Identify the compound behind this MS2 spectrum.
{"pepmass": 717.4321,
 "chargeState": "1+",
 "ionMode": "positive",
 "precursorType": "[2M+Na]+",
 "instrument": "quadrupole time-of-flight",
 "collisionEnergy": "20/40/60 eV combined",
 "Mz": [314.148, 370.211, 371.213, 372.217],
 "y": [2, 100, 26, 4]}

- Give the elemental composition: C19H29N3O3
- Annotated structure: CCC(C)c1cc(C(=O)N2CCN(C(=O)CC3CCCC3)CC2)on1
